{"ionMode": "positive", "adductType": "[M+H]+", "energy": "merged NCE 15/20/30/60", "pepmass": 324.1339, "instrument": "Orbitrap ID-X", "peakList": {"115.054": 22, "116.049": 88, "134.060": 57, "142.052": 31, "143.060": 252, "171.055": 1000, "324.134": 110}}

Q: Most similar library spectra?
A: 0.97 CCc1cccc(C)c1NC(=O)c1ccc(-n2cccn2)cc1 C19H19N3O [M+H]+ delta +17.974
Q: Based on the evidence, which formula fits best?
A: C18H17N3O3
Q: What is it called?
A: N-(2,4-dimethoxyphenyl)-4-(1H-pyrazol-1-yl)benzamide
Q: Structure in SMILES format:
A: COc1ccc(NC(=O)c2ccc(-n3cccn3)cc2)c(OC)c1
